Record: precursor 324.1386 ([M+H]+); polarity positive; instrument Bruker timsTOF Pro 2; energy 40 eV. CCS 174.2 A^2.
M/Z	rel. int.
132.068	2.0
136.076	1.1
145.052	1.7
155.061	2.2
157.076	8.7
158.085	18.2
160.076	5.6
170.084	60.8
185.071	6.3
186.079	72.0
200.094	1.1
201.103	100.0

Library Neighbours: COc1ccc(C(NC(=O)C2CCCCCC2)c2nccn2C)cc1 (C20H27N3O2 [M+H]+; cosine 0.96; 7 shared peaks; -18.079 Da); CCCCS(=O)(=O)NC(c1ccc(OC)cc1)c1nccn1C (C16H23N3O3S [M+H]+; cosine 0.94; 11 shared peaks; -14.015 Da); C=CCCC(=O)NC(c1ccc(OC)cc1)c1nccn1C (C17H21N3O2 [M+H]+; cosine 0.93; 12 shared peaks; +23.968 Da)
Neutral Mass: 323.1304
Candidate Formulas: C15H21N3O3S (+3.0 ppm), C18H17F4N (+5.0 ppm), C17H22ClNO3 (+7.7 ppm); 42 CHNOPSFCl formulas within 10 ppm
Formula: C15H21N3O3S
Fragments: 201.103 C12H13N2O+; 186.079 C11H10N2O+; 158.085 C10H10N2+
Groups: methoxy; sulfonamide; benzene ring; imidazole
Smiles: CCCS(=O)(=O)NC(c1ccc(OC)cc1)c1nccn1C
